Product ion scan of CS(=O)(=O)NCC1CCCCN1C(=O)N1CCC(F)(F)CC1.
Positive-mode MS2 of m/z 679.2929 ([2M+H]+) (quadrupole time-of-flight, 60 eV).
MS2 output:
85.0450:2[C5H6F+] 102.0707:2[C5H9FN+] 122.0787:19[C5H10F2N+] 141.1031:100[C7H13N2O+] 148.0576:40[C6H8F2NO+]
Ion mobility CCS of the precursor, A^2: 232.3
